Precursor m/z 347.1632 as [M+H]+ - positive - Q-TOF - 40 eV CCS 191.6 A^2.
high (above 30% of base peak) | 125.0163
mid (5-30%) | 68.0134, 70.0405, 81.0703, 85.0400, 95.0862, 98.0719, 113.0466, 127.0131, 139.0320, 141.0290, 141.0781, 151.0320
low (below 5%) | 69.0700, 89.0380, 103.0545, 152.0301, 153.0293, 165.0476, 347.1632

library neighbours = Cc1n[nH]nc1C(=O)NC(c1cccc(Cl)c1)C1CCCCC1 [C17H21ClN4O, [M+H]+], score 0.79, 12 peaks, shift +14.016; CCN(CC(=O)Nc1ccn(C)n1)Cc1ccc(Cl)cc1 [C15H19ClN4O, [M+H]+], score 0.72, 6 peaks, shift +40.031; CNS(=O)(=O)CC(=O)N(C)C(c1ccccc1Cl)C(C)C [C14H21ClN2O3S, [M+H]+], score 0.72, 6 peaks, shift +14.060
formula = C18H23ClN4O
precursor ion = C18H24ClN4O+
diagnostic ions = 125.0163 = chlorobenzyl
smiles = CCn1nncc1C(=O)NC(c1cccc(Cl)c1)C1CCCCC1
